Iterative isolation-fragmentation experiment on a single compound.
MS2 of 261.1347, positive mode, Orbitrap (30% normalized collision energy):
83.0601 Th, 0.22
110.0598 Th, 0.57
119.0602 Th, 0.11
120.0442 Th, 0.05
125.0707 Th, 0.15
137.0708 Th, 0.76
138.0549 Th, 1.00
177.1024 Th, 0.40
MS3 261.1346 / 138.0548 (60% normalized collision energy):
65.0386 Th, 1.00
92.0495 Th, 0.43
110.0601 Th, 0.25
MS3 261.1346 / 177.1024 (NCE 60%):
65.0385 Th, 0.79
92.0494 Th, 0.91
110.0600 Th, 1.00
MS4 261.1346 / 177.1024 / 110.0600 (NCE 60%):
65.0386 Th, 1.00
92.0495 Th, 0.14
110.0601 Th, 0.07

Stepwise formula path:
C13H17N4O2+, minus C3H4N2O gives C10H13N2O+, minus C4H5N gives C6H8NO+
Question: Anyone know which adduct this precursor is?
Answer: [M+H]+
Question: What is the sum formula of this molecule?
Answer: C13H16N4O2
Question: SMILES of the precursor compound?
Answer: Cc1cccc(C(=O)NC(C)(C)c2noc(C)n2)n1
